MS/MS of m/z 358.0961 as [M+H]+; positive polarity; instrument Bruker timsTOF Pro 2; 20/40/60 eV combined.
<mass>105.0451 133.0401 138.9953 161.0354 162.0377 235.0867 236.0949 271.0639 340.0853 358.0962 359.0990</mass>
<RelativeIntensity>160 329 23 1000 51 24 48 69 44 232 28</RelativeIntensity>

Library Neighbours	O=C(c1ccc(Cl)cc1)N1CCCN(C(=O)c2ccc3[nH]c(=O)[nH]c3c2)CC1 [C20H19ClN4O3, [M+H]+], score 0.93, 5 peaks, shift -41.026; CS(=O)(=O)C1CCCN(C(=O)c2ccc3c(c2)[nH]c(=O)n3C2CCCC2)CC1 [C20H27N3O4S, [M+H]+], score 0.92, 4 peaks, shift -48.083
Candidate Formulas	C18H16ClN3O3 (+2.3 ppm), C14H17F5NO2P (-8.1 ppm), C11H21ClN3O6P (+8.9 ppm); 103 CHNOPSFCl formulas within 10 ppm
Formula	C18H16ClN3O3
Precursor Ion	C18H17ClN3O3+
Fragments	340.0853 C18H15ClN3O2+; 161.0354 C8H5N2O2+; 133.0401 C7H5N2O+; 105.0451 C6H5N2+
Smiles	O=C(c1ccc2[nH]c(=O)[nH]c2c1)N1CCOC(c2ccc(Cl)cc2)C1
